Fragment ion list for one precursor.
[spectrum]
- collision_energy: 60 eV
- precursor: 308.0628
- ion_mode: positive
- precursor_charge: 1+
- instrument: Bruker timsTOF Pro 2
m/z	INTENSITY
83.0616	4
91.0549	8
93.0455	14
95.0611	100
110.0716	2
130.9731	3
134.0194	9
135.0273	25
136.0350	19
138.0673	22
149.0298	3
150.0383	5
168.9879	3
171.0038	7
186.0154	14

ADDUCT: [M+H]+
FORMULA: C14H14ClN3OS
GROUPS: amide, thiophene, aryl chloride
SMILES: c1nc(C(=O)NC2CCCc3sc(Cl)cc32)cnc1C
NAME: N-(2-chloro-4,5,6,7-tetrahydro-1-benzothiophen-4-yl)-5-methylpyrazine-2-carboxamide
